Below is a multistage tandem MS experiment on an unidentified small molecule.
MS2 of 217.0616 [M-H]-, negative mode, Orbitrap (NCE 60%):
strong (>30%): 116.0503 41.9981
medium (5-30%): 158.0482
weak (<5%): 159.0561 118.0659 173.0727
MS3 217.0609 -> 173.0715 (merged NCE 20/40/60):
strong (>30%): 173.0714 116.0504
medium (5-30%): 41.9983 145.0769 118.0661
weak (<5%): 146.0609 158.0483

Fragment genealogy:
C11H9N2O3- -(CO2)-> C10H9N2O-
What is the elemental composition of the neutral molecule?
C11H10N2O3
What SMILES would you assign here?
Cc1cccc2c(=O)n(CC(=O)O)cnc12
